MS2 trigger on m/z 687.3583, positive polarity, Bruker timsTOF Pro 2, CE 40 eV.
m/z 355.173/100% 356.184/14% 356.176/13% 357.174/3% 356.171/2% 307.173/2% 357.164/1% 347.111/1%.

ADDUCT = [2M+Na]+
FORMULA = C17H24N4O3
RDBE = 8
